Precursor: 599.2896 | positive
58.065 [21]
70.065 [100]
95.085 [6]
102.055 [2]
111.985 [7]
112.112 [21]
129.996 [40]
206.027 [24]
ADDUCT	[M+H]+
FORMULA	C31H42N4O6S
FRAGMENTS	206.027 C10H8NO2S+; 112.112 C7H14N+; 111.985 C4H2NOS+; 70.065 C4H8N+; 58.065 C3H8N+
RDBE	13
GROUPS	amide; ketone; phenol; carbamate; benzene ring; pyrrolidine; thiazole
SMILES	CC(C(=O)NC(C(=O)N1CCCC1c1nc(C(=O)c2cccc(O)c2)cs1)C1CCCCC1)N(C)C(=O)OC(C)(C)C
NAME	cIAP1 ligand 1
INSTRUMENT	Orbitrap ID-X
COLLISION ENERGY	NCE 60
